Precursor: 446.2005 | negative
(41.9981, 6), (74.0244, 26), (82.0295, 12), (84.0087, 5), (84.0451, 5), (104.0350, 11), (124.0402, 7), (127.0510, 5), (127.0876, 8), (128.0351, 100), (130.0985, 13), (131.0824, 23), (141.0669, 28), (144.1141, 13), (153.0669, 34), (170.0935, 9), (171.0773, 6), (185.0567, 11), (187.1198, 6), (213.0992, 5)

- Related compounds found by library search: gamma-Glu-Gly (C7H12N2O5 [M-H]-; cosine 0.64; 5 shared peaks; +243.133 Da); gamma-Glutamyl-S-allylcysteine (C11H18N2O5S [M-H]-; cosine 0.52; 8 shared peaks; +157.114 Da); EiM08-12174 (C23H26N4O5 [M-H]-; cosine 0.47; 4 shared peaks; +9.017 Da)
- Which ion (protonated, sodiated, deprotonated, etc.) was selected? [M-H]-
- Deduce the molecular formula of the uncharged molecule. C16H29N7O8
- Give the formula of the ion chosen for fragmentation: C16H28N7O8-
- Structural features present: carboxylic acid; amide; alcohol; primary amine; guanidine
- Inferred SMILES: NC(N)=NCCCC(N)C(=O)NCC(=O)NC(CCC(=O)O)C(=O)NC(CO)C(=O)O
- Identify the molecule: Arg-gly-glu-ser
- MS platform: Orbitrap ID-X
- Energy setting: NCE 60
